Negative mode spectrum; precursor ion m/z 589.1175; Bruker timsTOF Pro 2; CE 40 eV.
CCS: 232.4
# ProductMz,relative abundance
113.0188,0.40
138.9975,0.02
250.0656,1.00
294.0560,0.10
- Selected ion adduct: [2M-H]-
- Which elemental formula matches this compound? C12H13N3O4S
- What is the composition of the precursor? C24H25N6O8S2-
- Which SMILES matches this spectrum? Cc1noc(C)c1CC(=O)NCc1nc(C(=O)O)cs1
